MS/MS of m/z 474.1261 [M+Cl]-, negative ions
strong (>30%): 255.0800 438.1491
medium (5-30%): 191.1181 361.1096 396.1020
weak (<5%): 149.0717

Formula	C23H25N3O4S
Name	1-OXO-N-(4-PHENOXYPHENYL)-2-(PROPAN-2-YL)-1H,2H,3H,4H,5H-PYRROLO[1,2-A][1,4]DIAZEPINE-8-SULFONAMIDE
Smiles	CC(C)N1CCCn2cc(S(=O)(=O)Nc3ccc(Oc4ccccc4)cc3)cc2C1=O
Instrument	Orbitrap ID-X
Collision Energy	stepped or merged NCE 15/20/60
